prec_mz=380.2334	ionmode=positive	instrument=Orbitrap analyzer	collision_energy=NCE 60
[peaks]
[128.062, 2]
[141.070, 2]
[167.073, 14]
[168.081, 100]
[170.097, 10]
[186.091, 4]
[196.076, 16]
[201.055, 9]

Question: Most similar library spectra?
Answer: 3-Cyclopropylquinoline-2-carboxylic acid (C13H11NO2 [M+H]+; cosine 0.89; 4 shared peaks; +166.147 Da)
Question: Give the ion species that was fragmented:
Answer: [M+H]+
Question: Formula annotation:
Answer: C23H29N3O2
Question: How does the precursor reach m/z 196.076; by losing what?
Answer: C10H20N2O
Question: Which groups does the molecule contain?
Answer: amide, benzene ring, pyridine, piperidine
Question: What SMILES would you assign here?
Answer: CC(C)C(=O)NCC1CCCN(C(=O)c2c3c(nc4ccccc24)CCC3)C1
